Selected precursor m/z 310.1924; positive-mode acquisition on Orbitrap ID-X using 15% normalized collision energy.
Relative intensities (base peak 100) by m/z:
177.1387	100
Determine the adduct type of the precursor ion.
[M+H]+
MolecularFormula:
C19H23N3O
Assigned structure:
Cc1cccc(NC(=O)N2CCN(Cc3ccccc3)CC2)c1
